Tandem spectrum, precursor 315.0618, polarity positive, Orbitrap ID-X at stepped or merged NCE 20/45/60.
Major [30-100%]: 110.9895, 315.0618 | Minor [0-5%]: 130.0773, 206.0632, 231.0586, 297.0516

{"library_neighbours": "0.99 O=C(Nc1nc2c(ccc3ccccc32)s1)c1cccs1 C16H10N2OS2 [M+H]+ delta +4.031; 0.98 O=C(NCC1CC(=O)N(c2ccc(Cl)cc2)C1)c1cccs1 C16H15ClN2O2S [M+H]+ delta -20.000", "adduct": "[M+H]+", "candidate_formulas": "C8H16ClN4O5P (-0.5 ppm), C16H14N2OS2 (-0.7 ppm), C17H15O2PS (+4.7 ppm); 41 CHNOPSFCl formulas within 5 ppm", "formula": "C16H14N2OS2", "smiles": "Cc1ccc(C)c(-c2csc(NC(=O)c3cccs3)n2)c1"}
